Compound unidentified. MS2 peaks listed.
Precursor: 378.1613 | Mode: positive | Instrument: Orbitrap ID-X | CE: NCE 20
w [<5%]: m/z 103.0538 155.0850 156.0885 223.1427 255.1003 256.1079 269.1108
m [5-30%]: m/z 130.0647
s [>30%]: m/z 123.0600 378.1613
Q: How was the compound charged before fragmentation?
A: [M+H]+
Q: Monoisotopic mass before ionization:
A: 377.1540
Q: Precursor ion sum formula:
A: C22H21FN3O2+
Q: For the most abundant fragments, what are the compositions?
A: 255.1003 C14H13N3O2+, 130.0647 C9H8N+, 123.0600 C8H8F+
Q: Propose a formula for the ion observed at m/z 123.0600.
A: C8H8F+
Q: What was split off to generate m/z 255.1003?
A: C8H8F
Q: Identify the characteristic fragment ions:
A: 130.0647 = indolylmethyl (quinolinium)
Q: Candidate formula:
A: C22H20FN3O2
Q: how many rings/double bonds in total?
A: 14
Q: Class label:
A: Organic acids and derivatives > Carboxylic acids and derivatives > Amino acids, peptides, and analogues
Q: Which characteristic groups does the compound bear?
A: imide; benzene ring; indole; aryl fluoride
Q: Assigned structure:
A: Cc1[nH]c2ccccc2c1C1=C(NCCc2ccc(F)cc2)C(=O)N(C)C1=O
Q: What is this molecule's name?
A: IM-12
